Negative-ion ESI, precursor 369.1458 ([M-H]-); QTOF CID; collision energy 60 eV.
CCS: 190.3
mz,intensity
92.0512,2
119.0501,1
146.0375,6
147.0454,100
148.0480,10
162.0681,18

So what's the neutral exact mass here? 370.1529. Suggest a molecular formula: C20H22N2O5. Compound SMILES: COc1cc2c(cc1OC)C(CC(=O)O)N(C(=O)Cc1cccnc1)CC2.
